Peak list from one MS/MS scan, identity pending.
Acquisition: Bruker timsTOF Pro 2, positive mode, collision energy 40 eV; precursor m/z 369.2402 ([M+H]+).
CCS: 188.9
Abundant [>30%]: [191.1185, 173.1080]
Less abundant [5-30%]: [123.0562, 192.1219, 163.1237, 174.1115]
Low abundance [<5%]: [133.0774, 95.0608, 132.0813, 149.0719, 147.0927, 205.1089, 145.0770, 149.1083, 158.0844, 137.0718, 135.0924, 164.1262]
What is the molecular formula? C20H28N6O
Which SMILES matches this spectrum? Cn1cc(C(=O)N2CCCC(c3ccnc(N)n3)C2)c(C2CCCCC2)n1
